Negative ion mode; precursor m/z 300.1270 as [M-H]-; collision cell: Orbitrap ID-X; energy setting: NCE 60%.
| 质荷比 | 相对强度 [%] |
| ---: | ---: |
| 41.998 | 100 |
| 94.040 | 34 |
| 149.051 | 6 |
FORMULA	C15H16FN5O
DIAGNOSTIC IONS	41.998 = cyanate
SMILES	c1cc(F)ccc1CNC(=O)NC1CN(c2cnccn2)C1
